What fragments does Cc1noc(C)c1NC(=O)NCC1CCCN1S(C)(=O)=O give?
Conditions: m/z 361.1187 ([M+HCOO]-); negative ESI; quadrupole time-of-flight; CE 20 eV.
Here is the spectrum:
s, 30-100% at m/z 315.1133.
m, 5-30% at m/z 177.0702, 196.1089, 203.0495, 274.0871.
w, 0-5% at m/z 76.9707, 300.0905.
